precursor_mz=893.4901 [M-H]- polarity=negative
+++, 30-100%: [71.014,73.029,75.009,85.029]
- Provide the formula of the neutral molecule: C47H74O16
- Ion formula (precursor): C47H73O16-
- Compound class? Terpene glycosides
- Translate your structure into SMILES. CC1OC(OC2C(O)C(C(=O)O)OC(OC3CCC4(C)C(CCC5(C)C4C=CC4=C6CC(C)(C)CC(O)C6(C)CCC45C)C3(C)C)C2OC2OCC(O)C(O)C2O)C(O)C(O)C1O
- Annotated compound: challenge-149
- Instrument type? Orbitrap ID-X
- Energy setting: NCE 60%
